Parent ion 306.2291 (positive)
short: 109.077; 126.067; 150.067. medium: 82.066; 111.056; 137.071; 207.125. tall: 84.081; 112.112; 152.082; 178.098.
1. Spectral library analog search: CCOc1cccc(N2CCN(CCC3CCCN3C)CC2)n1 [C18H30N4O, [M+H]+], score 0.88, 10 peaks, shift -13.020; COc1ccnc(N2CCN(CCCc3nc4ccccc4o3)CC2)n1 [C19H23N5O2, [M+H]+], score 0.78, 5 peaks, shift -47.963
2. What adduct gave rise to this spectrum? [M+H]+
3. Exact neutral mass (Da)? 305.2216
4. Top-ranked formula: C16H27N5O
5. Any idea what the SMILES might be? COc1cc(N2CCN(CCC3CCCN3C)CC2)ncn1
6. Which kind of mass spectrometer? Bruker timsTOF Pro 2
7. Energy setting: 40 eV
8. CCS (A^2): 175.9
